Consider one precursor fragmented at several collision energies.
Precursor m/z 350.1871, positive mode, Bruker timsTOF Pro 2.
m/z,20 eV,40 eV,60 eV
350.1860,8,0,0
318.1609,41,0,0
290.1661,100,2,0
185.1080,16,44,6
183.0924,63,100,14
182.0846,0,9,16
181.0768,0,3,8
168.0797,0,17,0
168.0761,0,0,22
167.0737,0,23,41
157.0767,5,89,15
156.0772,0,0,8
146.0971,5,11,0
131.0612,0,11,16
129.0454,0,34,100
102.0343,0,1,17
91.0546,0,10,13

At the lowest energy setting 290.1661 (C19H20N3+) is the base peak; at the highest, 129.0454 (C8H5N2+) is.
{"adduct": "[M+H]+", "formula": "C21H23N3O2", "smiles": "COC(C(=O)NC1CCN(c2ccccc2C#N)CC1)c1ccccc1", "name": "N-[1-(2-cyanophenyl)piperidin-4-yl]-2-methoxy-2-phenylacetamide"}
